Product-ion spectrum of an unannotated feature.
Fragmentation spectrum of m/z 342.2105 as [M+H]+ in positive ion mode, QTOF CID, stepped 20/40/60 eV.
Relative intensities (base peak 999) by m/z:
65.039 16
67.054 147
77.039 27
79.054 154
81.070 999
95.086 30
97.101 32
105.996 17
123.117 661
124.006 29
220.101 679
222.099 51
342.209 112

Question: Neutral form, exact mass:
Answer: 341.2025
Question: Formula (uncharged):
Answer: C18H31NO3S
Question: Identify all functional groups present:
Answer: amide
Question: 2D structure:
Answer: C(C)(NC(=O)CS(=O)(=O)CC1CCCCC1)C1CC2CCC1C2
Question: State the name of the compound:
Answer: N-(1-{bicyclo[2.2.1]heptan-2-yl}ethyl)-2-cyclohexylmethanesulfonylacetamide
